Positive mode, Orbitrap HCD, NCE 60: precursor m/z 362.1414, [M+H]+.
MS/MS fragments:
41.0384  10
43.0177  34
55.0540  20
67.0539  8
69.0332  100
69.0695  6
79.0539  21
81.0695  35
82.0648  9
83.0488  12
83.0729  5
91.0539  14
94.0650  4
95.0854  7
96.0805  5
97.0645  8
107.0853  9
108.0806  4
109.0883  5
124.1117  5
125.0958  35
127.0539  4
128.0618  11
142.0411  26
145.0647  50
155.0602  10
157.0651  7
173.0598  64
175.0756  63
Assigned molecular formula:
C19H23NO4S
Annotation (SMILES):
COc1ccc(S(=O)(=O)NC2(C)CCOC2C2CC2)c2ccccc12
